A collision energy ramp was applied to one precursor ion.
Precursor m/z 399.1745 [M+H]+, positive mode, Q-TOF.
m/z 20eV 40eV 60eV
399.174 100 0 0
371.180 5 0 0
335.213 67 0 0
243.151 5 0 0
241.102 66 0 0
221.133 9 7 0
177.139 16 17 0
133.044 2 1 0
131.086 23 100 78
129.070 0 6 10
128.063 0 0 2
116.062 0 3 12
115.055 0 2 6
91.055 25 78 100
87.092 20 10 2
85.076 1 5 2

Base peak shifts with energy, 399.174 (C22H27N2O3S+) first, then 91.055 (C7H7+) at the top of the ramp.
fragments: 131.086 C10H11+, 129.070 C10H9+, 116.062 C9H8+, 91.055 C7H7+, 87.092 C4H11N2+
formula: C22H26N2O3S
smiles: O=C(Cc1ccc2c(c1)CCC2)N1CCN(S(=O)(=O)Cc2ccccc2)CC1
